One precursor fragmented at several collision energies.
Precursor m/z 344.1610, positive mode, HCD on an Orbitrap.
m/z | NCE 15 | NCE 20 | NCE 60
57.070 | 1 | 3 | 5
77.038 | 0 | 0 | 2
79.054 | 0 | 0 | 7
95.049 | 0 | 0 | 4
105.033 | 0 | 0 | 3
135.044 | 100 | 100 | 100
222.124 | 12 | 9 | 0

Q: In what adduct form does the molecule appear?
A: [M+H]+
Q: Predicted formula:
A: C18H21N3O4
Q: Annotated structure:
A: CC(C)(C)c1noc(C2CC(=O)N(Cc3ccc4c(c3)OCO4)C2)n1
